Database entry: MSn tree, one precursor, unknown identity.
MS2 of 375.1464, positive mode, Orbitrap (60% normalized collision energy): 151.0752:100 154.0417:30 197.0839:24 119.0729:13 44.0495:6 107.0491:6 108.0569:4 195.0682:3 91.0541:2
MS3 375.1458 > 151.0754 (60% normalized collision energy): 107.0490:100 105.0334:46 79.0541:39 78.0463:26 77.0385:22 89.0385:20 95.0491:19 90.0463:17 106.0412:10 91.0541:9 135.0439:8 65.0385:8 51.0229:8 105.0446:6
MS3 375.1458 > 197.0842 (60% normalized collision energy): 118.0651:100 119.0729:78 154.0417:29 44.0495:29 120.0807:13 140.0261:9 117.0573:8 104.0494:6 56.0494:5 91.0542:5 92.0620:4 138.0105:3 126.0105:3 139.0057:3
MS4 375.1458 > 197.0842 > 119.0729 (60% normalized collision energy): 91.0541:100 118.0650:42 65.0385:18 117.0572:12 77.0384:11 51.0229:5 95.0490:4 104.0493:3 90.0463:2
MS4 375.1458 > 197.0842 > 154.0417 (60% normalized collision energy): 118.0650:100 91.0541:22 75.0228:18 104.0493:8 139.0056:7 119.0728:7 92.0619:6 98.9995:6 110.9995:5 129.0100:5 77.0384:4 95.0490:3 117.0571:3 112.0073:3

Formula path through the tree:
C20H24ClN2O3+ -(C11H13ClN2O)-> C9H11O2+
C20H24ClN2O3+ -(C10H10O3)-> C10H14ClN2+ -(C2H5ClN)-> C8H9N+
C20H24ClN2O3+ -(C10H10O3)-> C10H14ClN2+ -(C2H5N)-> C8H9ClN+
Fragmented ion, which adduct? [M+H]+. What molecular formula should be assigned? C20H23ClN2O3. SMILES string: COc1ccc(CC(=O)N2CCN(c3ccc(Cl)cc3)CC2)cc1OC.
